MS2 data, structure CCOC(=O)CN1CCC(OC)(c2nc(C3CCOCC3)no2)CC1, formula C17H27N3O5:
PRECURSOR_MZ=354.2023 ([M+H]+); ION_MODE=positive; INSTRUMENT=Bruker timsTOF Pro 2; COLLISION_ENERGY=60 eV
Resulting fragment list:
**dominant (30-100%)** 83.050 [C5H7O+], 94.066 [C6H8N+], 98.061 [C5H8NO+], 116.072 [C5H10NO2+], 123.056 [C6H7N2O+]
**intermediate (5-30%)** 80.050 [C5H6N+], 81.035 [C5H5O+], 140.072 [C7H10NO2+]
